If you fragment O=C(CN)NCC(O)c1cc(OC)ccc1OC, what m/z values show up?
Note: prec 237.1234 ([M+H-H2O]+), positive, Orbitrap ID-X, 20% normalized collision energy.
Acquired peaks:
148.076 5 C9H10NO+
151.076 3 C9H11O2+
160.076 2 C10H10NO+
161.084 3 C10H11NO+
180.102 100 C10H14NO2+
192.102 15 C11H14NO2+
237.124 12 C12H17N2O3+
